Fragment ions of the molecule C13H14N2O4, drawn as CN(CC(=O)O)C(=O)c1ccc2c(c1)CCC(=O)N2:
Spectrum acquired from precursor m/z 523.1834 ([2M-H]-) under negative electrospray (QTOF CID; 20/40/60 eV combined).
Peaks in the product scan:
146.0611 [8][C9H8NO-] 200.0591 [5][C11H8N2O2-] 213.0668 [4][C12H9N2O2-] 215.0826 [66][C12H11N2O2-] 217.0977 [9][C12H13N2O2-] 261.0880 [100][C13H13N2O4-]
